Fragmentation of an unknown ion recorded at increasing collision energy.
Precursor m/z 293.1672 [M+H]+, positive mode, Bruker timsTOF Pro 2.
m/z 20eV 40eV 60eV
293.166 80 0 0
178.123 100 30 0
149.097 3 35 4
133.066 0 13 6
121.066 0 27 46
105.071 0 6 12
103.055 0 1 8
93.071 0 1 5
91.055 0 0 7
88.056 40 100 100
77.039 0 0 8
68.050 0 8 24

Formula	C16H21FN2O2
Smiles	CCOc1ccc2c(c1)CN(C(=O)C1CC(F)CN1)CC2
Name	7-ethoxy-2-[(2R,4S)-4-fluoropyrrolidine-2-carbonyl]-1,2,3,4-tetrahydroisoquinoline
